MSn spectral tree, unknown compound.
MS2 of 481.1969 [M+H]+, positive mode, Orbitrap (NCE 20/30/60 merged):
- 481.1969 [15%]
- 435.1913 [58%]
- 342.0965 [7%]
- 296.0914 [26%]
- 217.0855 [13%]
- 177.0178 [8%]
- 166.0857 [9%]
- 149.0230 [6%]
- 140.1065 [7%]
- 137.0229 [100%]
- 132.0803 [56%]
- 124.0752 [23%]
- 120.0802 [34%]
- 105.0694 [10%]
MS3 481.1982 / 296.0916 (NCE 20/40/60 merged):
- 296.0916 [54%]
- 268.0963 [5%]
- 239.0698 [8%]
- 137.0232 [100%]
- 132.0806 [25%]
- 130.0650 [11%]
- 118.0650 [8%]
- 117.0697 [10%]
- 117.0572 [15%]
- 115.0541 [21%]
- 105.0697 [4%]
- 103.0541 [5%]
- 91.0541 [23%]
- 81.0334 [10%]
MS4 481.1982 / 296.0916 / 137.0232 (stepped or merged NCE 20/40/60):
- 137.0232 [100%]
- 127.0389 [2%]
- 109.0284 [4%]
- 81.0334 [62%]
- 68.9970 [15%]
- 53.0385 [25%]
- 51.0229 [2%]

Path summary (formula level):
C26H29N2O7+, minus C9H15NO3 gives C17H14NO4+, minus C10H9NO gives C7H5O3+
Formula	C26H28N2O7
Smiles	CC(=O)N1CCC2(CC1)CC(=O)c1ccc(OCC(=O)NC(Cc3ccccc3)C(=O)O)cc1O2
